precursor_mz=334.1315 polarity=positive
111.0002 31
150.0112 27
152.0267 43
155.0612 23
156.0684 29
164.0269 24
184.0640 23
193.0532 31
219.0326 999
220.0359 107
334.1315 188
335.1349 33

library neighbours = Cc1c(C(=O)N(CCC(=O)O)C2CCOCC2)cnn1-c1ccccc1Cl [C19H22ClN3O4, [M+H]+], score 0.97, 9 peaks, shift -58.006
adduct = [M+H]+
neutral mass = 333.1244
formula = C17H20ClN3O2
fragments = 219.0326 C11H8ClN2O+; 193.0532 C10H10ClN2+; 111.0002 C6H4Cl+
smiles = Cc1c(C(=O)NCC2CCCOC2)cnn1-c1cccc(Cl)c1
name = 1-(3-chlorophenyl)-5-methyl-N-[(oxan-3-yl)methyl]-1H-pyrazole-4-carboxamide
instrument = Bruker timsTOF Pro 2
collision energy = 20/40/60 eV combined
ccs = 184.6
